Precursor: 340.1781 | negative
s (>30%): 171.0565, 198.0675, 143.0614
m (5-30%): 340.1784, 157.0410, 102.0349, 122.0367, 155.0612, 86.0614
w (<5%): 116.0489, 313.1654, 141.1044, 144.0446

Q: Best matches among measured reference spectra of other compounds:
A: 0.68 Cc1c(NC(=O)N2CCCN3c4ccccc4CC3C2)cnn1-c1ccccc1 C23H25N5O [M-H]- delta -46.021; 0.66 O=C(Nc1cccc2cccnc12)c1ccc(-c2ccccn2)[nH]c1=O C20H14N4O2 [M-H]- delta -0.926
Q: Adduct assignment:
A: [M-H]-
Q: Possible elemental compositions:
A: C18H23N5O2 (+0.6 ppm), C13H26F3N5S (-2.1 ppm), C12H25F2N5O4 (-6.1 ppm), C10H24FN7O5 (+9.0 ppm), C15H27N5O2S (-9.3 ppm); 30 CHNOPSFCl formulas within 10 ppm
Q: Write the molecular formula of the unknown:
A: C18H23N5O2
Q: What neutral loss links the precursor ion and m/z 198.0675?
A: C7H14N2O
Q: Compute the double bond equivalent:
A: 10
Q: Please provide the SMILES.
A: Cc1c(NC(=O)N2CCN3CCOCC3C2)cnn1-c1ccccc1
Q: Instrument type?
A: Bruker timsTOF Pro 2
Q: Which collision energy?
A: 40 eV
Q: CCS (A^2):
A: 191.8
